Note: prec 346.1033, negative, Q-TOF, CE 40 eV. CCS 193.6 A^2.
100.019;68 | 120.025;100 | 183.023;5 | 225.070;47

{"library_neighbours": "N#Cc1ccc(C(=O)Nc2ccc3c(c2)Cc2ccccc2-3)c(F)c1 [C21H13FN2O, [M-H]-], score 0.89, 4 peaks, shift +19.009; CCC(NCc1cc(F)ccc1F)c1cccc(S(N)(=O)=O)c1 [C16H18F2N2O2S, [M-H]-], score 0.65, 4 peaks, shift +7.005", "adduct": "[M-H]-", "candidate_formulas": "C17H18FN3O2S (+0.6 ppm), C9H22FN5O4S2 (+2.5 ppm), C14H17ClF3N5 (-5.4 ppm), C14H20Cl2FN5 (+7.5 ppm); 79 CHNOPSFCl formulas within 10 ppm", "formula": "C17H18FN3O2S", "smiles": "CC(C)NS(=O)(=O)c1ccc(NCc2cc(C#N)ccc2F)cc1"}
